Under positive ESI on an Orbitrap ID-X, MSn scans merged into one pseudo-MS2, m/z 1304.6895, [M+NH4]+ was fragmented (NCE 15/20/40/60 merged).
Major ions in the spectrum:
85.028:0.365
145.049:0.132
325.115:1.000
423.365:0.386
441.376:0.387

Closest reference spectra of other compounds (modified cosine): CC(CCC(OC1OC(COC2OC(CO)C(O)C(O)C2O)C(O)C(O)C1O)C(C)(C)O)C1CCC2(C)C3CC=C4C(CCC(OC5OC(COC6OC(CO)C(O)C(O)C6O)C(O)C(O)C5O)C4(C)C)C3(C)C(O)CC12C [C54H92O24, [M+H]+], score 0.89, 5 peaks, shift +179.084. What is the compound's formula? C60H102O29. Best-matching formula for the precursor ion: C60H106NO29+. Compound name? Isomogroside V. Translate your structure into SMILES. CC(CCC(OC1OC(COC2OC(CO)C(O)C(O)C2O)C(O)C(O)C1OC1OC(CO)C(O)C(O)C1O)C(C)(C)O)C1CCC2(C)C3CC=C4C(CCC(OC5OC(CO)C(OC6OC(CO)C(O)C(O)C6O)C(O)C5O)C4(C)C)C3(C)C(O)CC12C.
